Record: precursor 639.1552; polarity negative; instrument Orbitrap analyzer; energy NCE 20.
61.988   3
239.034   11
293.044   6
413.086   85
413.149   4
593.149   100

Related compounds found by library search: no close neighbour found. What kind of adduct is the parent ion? [M+HCOO]-. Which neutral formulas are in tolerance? C27H25Cl2FN10O (-0.7 ppm), C32H32ClFN2O2S2 (-1.3 ppm), C27H30O15 (-2.5 ppm); 453 CHNOPSFCl formulas within 5 ppm. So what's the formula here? C27H30O15. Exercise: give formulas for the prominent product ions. 593.149 C27H29O15-; 413.086 C21H17O9-; 293.044 C17H9O5-; 239.034 C14H7O4-. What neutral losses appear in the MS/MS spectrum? CH2O2 (formic acid from the adduct) to 593.149. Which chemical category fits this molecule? Flavonoids / Flavonoid glycosides. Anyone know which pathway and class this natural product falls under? Shikimates and Phenylpropanoids / Flavonoids. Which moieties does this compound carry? phenol; alcohol; benzene ring. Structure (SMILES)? O=c1cc(-c2ccc(O)cc2)oc2c(C3OC(CO)C(O)C(O)C3O)c(O)c(C3OC(CO)C(O)C(O)C3O)c(O)c12. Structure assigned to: Vicenin 2. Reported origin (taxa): Passiflora incarnata, Citrus reticulata, Citrus deliciosa and 82 more.
